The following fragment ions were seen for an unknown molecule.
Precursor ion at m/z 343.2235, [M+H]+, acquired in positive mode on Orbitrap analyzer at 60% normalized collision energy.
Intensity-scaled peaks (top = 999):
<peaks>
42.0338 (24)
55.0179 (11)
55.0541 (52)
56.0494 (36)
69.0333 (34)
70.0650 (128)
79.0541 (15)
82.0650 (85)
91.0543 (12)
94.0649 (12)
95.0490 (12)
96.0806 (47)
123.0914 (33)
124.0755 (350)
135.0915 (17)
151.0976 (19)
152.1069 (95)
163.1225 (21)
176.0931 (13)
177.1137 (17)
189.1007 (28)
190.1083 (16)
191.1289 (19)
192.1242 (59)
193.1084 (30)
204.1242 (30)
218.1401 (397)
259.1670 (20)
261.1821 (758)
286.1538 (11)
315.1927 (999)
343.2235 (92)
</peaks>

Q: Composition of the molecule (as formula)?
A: C18H26N6O
Q: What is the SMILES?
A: CCCc1cc(N2CCN(C(=O)C3CCC3)CC2)nc2nnc(C)n12
Q: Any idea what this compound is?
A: 1-CYCLOBUTANECARBONYL-4-{3-METHYL-5-PROPYL-[1,2,4]TRIAZOLO[4,3-A]PYRIMIDIN-7-YL}PIPERAZINE
